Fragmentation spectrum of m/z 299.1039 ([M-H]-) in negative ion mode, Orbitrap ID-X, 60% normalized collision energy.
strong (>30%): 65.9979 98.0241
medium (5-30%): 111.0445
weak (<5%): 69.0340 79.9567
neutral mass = 300.1110
candidate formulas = C16H16N2O4 (+0.6 ppm), C13H17FN2O5 (-3.2 ppm), C11H17ClN6O2 (+3.4 ppm), C19H15F3 (-4.7 ppm), C13H23ClF2OS (-4.8 ppm); 22 CHNOPSFCl formulas within 5 ppm
formula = C16H16N2O4
fragments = 111.0445 C6H7O2-, 98.0241 C4H4NO2-, 65.9979 C3NO-
smiles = C1(c2cccnc2)C(C(=O)OC)=C(N)OC2=C1C(=O)CCC2
name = methyl 2-amino-5-oxo-4-pyridin-3-yl-4,6,7,8-tetrahydrochromene-3-carboxylate
